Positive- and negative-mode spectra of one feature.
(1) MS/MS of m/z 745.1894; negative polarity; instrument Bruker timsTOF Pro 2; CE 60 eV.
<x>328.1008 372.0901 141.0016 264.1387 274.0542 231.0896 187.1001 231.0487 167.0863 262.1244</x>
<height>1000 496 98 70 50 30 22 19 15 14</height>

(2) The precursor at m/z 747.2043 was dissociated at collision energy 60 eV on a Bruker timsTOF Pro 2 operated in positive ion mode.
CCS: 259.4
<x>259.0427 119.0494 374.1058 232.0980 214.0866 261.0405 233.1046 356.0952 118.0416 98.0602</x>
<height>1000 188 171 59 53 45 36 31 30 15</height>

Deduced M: 373.0983 from 745.1894 as [2M-H]-; 373.0985 from 747.2043 as [2M+H]+.
- Formula: C19H19NO5S
- What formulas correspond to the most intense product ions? from the [2M+H]+ precursor, 374.1058 C19H20NO5S+; 259.0427 C14H11O3S+; 232.0980 C13H14NO3+; 214.0866 C13H12NO2+; 119.0494 C8H7O+
- Translate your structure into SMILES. O=C(O)C1CCN(C(=O)c2cccc(CS(=O)(=O)c3ccccc3)c2)C1
